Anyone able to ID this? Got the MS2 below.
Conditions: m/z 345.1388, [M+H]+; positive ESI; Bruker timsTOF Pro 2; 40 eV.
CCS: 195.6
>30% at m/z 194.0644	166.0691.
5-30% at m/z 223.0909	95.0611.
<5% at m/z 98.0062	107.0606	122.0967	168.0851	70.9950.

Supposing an [M+H]+ ion, M works out to 345.1388 - 1.0073 = 344.1315 Da.
Of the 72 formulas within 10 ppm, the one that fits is C17H20N4O2S (+2.4 ppm, RDBE 10).
Fragments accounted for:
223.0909 C11H15N2OS+, loss of C6H6N2O
194.0644 C10H12NOS+, loss of C7H9N3O
166.0691 C9H12NS+, loss of C8H9N3O2
98.0062 C4H4NS+, loss of C13H17N3O2
95.0611 C5H7N2+, loss of C12H14N2O2S
Verdict: 2-[(2-cyclopentyl-4-methyl-1,3-thiazol-5-yl)formamido]-N-(pyridin-3-yl)acetamide, formula C17H20N4O2S, SMILES Cc1nc(C2CCCC2)sc1C(=O)NCC(=O)Nc1cccnc1.
